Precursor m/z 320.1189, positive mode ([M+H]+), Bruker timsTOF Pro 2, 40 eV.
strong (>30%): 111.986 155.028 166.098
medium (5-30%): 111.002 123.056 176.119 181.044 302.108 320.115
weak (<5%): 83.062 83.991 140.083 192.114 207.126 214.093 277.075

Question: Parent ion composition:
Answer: C14H18N5O2S+
Question: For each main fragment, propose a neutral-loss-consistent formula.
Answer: 181.044 C8H9N2OS+, 166.098 C8H12N3O+, 155.028 C6H7N2OS+, 111.986 C4H2NOS+, 111.002 C4H3N2S+
Question: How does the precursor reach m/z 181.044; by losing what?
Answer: C6H9N3O
Question: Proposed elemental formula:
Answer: C14H17N5O2S
Question: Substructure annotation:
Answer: amide, methoxy, aniline nitrogen, piperazine, thiazole, pyrimidine
Question: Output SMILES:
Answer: C1CN(C(=O)c2cscn2)CCN1c1nc(C)cc(OC)n1
